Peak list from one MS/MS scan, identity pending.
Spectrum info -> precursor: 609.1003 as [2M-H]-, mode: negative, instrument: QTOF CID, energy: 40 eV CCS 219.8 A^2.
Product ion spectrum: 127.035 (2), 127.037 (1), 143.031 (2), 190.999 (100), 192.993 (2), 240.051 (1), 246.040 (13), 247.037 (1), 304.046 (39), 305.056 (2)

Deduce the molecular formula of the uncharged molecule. C12H13F2NO4S
Predicted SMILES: C(C(=O)O)N(CC=C)S(=O)(=O)c1cccc(C(F)F)c1
